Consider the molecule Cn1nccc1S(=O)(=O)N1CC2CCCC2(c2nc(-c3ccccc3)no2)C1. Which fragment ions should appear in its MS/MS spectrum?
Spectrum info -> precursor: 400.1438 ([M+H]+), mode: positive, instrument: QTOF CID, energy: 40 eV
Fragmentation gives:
145.0071,1000 <C4H5N2O2S+>
254.0965,361
97.0400,120
202.1344,78
108.0812,56 <C7H10N+>
81.0706,54 <C6H9+>
174.0338,30
117.0451,26 <C7H5N2+>
147.0921,25 <C9H11N2+>
CCS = 189.4
